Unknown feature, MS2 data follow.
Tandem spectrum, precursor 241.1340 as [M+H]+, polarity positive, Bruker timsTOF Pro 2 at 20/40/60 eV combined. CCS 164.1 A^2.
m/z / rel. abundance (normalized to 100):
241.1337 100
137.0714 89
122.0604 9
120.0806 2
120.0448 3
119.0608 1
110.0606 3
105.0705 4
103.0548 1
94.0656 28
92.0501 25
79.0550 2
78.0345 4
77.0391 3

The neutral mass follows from [M+H]+ as 241.1340 - 1.0073 = 240.1267 Da.
My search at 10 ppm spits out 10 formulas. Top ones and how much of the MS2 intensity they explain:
C7H18ClFN6 +0.7 ppm, 62%
C15H16N2O +1.9 ppm, 100%
C12H17FN2O2 -2.8 ppm, 100%
C13H21O2P -5.0 ppm, 6%
C8H13FN8 +8.3 ppm, 40%
Fragment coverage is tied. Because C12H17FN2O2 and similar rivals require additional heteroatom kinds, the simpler C15H16N2O is chosen (+1.9 ppm; RDBE 9).
Sub-formulas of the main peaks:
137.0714 C7H9N2O+, loss of C8H8
122.0604 C7H8NO+, loss of C8H9N
94.0656 C6H8N+, loss of C9H9NO
92.0501 C6H6N+, loss of C9H11NO
78.0345 C5H4N+, loss of C10H13NO
Structural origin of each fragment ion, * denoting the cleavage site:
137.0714 *NC(=O)c1ccc(C)nc1
122.0604 *C(=O)c1ccc(C)nc1
94.0656 *c1ccc(C)nc1
92.0501 *c1ccc(C)nc1
Identity: 6-methyl-N-(1-phenylethyl)pyridine-3-carboxamide, C15H16N2O, structure c1ccccc1C(C)NC(=O)c1ccc(C)nc1.
